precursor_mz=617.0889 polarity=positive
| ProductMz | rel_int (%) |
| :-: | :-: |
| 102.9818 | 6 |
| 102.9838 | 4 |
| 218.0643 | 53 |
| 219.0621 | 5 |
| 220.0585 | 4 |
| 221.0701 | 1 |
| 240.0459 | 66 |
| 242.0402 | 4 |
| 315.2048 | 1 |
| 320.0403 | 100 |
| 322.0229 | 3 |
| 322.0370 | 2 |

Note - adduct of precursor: [2M+Na]+. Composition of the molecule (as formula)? C13H15NO3S2. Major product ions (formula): 240.0459 C12H11NNaOS+, 102.9838 C3H3O2S+, 102.9818 CH4NaO2S+. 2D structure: CC(C)(c1nc(-c2ccc(O)cc2)cs1)S(C)(=O)=O. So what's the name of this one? 4-[2-(2-methanesulfonylpropan-2-yl)-1,3-thiazol-4-yl]phenol. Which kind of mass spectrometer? Bruker timsTOF Pro 2. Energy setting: 40 eV. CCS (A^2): 220.6.
